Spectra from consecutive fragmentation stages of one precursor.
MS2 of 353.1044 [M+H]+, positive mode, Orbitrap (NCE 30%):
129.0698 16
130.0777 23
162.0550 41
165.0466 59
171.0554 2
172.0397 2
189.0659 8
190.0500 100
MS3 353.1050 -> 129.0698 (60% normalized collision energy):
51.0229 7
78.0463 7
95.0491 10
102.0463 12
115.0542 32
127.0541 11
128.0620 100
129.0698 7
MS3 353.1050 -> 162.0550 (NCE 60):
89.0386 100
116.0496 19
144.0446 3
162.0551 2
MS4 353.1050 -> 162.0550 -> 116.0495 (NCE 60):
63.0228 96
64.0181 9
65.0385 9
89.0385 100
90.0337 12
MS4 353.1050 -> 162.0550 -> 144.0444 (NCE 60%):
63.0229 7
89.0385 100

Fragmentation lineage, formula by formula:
C20H18ClN2O2+ -(C10H9ClN2O2)-> C10H9+
FORMULA	C20H17ClN2O2
SMILES	c1cc(Cl)cc(C2CC(NC(=O)c3cc4ccccc4c(=O)[nH]3)C2)c1
